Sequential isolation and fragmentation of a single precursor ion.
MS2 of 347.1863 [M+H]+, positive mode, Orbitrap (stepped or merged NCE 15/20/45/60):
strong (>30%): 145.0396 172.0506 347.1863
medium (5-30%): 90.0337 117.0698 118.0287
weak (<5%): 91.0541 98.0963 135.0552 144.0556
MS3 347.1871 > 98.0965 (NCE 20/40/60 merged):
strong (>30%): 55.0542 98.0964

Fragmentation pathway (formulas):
C21H23N4O+ -(C15H11N3O)-> C6H12N+
formula	C21H22N4O
smiles	CC1(c2ccccc2)CCN(C(=O)c2ccc(-n3cncn3)cc2)CC1
